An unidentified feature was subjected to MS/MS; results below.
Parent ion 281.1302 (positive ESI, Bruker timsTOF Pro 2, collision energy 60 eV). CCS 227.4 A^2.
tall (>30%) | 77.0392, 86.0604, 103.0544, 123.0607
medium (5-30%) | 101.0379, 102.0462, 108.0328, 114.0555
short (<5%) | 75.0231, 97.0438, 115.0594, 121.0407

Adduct [M+H]+ -> M = 281.1302 - 1.0073 = 280.1229 Da
Formula: C14H17FN2O3, +2.2 ppm, RDBE 7 (one of 25 candidates at 10 ppm).
Interpreting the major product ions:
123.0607 C8H8F+, loss of C6H10N2O3
114.0555 C5H8NO2+, loss of C9H10FNO
103.0544 C8H7+, loss of C6H11FN2O3
102.0462 C8H6+, loss of C6H12FN2O3
101.0379 C8H5+, loss of C6H13FN2O3
97.0438 C6H6F+, loss of C8H12N2O3
86.0604 C4H8NO+, loss of C10H10FNO2
75.0231 C6H3+, loss of C8H15FN2O3
Substructures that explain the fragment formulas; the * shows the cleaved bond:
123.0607 *Cc1ccc(C)c(F)c1
114.0555 *CN1CCOCC1=O
103.0544 *Cc1ccc(C)c(*)c1
102.0462 *Cc1ccc(C)c(*)c1
The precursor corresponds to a C14H17FN2O3 species with structure Cc1ccc(CNC(=O)CN2CCOCC2=O)cc1F.
